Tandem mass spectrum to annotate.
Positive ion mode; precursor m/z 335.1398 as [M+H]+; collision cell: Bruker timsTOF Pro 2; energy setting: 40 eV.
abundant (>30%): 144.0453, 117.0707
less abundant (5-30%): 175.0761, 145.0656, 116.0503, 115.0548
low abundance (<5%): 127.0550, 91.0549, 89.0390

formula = C20H18N2O3
smiles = N#CCc1cccc(C(=O)N2CCCC2c2ccc3c(c2)OCO3)c1
